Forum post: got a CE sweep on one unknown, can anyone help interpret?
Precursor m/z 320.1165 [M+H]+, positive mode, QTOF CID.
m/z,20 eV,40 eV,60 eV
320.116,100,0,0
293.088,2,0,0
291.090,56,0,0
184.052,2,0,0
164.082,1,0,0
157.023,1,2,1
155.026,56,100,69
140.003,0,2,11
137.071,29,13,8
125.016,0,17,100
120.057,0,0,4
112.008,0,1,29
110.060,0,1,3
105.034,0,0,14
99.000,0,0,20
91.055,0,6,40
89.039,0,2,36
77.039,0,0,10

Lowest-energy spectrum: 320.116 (C16H19ClN3O2+) on top. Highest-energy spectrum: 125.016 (C7H6Cl+) on top.
{"formula": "C16H18ClN3O2", "smiles": "COc1ccc(Cl)c(Cn2cnc3c(c2=O)CCNCC3)c1", "name": "3-[(2-chloro-5-methoxyphenyl)methyl]-3H,4H,5H,6H,7H,8H,9H-pyrimido[4,5-d]azepin-4-one"}
